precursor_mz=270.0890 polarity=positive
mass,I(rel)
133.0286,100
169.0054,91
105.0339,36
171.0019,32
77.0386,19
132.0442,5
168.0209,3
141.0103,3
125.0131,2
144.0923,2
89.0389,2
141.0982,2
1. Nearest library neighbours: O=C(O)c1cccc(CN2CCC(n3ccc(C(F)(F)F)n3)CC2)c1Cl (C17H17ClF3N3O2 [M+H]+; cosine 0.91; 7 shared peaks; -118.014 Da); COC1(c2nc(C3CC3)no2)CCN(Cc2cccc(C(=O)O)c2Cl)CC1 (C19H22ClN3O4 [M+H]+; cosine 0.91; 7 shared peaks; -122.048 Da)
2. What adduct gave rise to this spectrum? [M+H]+
3. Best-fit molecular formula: C13H16ClNO3
4. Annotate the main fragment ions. 169.0054 C8H6ClO2+, 133.0286 C8H5O2+, 132.0442 C8H6NO+, 105.0339 C7H5O+, 77.0386 C6H5+
5. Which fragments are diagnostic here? 105.0339 = benzoyl; 77.0386 = phenyl
6. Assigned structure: CC(C)(C)C(=O)NCc1ccc(Cl)c(C(=O)O)c1
7. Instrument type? Bruker timsTOF Pro 2
8. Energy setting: 40 eV
9. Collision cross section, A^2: 165.3
